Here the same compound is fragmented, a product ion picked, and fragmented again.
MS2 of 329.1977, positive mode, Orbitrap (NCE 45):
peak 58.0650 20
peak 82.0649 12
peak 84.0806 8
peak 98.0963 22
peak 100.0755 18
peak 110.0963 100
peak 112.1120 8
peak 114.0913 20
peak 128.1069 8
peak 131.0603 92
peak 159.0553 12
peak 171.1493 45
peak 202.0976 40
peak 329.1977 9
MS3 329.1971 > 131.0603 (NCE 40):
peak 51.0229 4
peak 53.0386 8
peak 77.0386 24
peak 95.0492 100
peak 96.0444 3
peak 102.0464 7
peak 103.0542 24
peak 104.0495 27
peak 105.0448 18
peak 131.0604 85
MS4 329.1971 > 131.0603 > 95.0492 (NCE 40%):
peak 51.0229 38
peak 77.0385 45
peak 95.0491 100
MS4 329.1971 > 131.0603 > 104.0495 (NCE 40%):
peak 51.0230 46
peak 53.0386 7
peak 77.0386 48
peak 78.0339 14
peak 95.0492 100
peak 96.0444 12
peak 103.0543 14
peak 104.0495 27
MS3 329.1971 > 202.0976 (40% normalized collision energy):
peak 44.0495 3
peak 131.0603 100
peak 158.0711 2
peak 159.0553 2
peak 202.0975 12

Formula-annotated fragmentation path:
C18H25N4O2+ -(C10H18N2O2)-> C8H7N2+ -(CHN)-> C7H6N+
C18H25N4O2+ -(C7H13NO)-> C11H12N3O+
Adduct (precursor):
[M+H]+
Proposed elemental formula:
C18H24N4O2
Deduced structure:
CCN1CCC2OCCN(C(=O)Cc3ccc4cn[nH]c4c3)C2C1
